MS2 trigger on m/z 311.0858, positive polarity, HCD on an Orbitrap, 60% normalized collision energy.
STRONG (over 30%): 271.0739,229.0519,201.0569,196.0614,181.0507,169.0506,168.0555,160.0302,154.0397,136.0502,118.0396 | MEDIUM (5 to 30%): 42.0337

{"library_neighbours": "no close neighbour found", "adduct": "[M+H]+", "neutral_mass": "310.0790", "formula": "C12H9F3N6O", "precursor_ion": "C12H10F3N6O+", "fragments": "271.0739 C12H8FN6O+, 118.0396 C6H4N3+", "smiles": "Cn1cc(NC(=O)c2ccc3nncn3c2)c(C(F)(F)F)n1"}
